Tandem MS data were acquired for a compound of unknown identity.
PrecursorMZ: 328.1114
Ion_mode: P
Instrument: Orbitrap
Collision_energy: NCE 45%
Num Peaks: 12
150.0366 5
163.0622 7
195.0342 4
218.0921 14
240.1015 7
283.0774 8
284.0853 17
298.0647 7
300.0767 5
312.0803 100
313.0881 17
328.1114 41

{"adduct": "[M+H]+", "formula": "C17H17N3O2S", "smiles": "n1(-c2ccccc2)c(SC)nnc1-c1ccc(OC)c(OC)c1", "name": "3-(3,4-dimethoxyphenyl)-5-(methylsulfanyl)-4-phenyl-4H-1,2,4-triazole"}
